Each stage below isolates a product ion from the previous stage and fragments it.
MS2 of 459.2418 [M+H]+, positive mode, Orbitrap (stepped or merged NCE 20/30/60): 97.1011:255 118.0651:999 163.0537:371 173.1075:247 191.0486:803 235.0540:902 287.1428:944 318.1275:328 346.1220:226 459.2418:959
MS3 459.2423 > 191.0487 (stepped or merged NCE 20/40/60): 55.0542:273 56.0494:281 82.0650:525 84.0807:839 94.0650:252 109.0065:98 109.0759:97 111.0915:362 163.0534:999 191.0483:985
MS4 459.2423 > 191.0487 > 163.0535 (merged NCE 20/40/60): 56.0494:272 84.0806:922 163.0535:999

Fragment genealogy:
C24H35N4O3S+ -(C18H24N2)-> C6H11N2O3S+ -(CO)-> C5H11N2O2S+
- Which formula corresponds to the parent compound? C24H34N4O3S
- Structure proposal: Cc1nn(-c2ccccc2)c(C)c1S(=O)(=O)N1CCC(C(=O)NC2CCCCCC2)CC1
